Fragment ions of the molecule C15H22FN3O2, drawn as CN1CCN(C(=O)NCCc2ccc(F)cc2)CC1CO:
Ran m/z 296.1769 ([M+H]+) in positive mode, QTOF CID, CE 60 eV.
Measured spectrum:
mz:70.0660, int:358
mz:72.0810, int:66
mz:74.0607, int:61
mz:77.0394, int:182
mz:82.0659, int:322
mz:83.0612, int:119
mz:84.0814, int:242
mz:88.0767, int:100
mz:96.0822, int:81
mz:97.0766, int:142
mz:98.0844, int:999
mz:103.0552, int:339
mz:113.1079, int:269
mz:123.0612, int:94
mz:129.1028, int:65
mz:131.1187, int:917
